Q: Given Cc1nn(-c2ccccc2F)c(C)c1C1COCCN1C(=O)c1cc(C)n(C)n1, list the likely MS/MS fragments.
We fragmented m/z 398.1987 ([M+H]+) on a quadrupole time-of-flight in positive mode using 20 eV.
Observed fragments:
m/z;相対強度 (%)
123.056;18
166.098;42
191.099;11
208.109;100
398.200;46
Ion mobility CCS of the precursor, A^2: 198.7
